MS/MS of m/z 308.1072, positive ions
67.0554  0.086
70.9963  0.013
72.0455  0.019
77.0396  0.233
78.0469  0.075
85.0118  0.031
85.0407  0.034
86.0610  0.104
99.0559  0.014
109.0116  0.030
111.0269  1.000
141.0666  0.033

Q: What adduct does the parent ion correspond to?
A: [M+H]+
Q: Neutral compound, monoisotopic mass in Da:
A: 307.0991
Q: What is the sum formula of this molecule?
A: C14H17N3O3S
Q: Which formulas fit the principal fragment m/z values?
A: 111.0269 C6H7S+, 86.0610 C4H8NO+, 85.0407 C3H5N2O+
Q: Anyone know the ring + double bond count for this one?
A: 8
Q: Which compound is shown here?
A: 1-[2-(5-methyl-1,3,4-oxadiazol-2-yl)morpholin-4-yl]-2-(thiophen-2-yl)propan-1-one
Q: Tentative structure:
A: Cc1nnc(C2CN(C(=O)C(C)c3cccs3)CCO2)o1
Q: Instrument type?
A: Bruker timsTOF Pro 2
Q: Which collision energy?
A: 60 eV
Q: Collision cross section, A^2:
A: 162.4
